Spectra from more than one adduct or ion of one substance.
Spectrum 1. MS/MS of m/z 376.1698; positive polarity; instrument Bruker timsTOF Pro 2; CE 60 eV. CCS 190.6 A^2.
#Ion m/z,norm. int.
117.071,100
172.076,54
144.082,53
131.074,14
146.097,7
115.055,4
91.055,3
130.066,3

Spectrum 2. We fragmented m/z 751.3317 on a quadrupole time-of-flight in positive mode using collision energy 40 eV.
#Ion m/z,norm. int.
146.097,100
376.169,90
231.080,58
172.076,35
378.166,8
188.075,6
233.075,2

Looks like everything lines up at 375.1625 from 376.1698 as [M+H]+; 375.1622 from 751.3317 as [2M+H]+ neutral.
Composition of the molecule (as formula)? C19H25N3O3S. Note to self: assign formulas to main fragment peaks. from the [M+H]+ precursor, 172.076 C11H10NO+; 146.097 C10H12N+; 144.082 C10H10N+; 131.074 C9H9N+; 115.055 C9H7+. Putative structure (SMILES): Cc1ccc2[nH]c(C(=O)NC3CCCN(S(=O)(=O)C4CC4)C3)cc2c1C.
